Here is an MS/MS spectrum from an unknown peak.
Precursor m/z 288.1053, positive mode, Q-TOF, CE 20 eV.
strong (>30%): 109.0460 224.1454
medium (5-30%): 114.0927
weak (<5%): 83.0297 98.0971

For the [M+H]+ case the neutral comes to 288.1053 - 1.0073 = 287.0980 Da.
formula_candidates=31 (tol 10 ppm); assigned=C13H18FNO3S; error=-3.9 ppm; rdbe=5
Top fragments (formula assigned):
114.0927 C6H12NO+, loss of C7H7FO2S
109.0460 C7H6F+, loss of C6H13NO3S; fluorobenzyl
Rough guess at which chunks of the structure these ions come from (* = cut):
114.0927 *N1CCCC(CO)C1
109.0460 *Cc1cccc(F)c1
This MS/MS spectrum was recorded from O=S(=O)(Cc1cccc(F)c1)N1CCCC(CO)C1, which has the formula C13H18FNO3S.
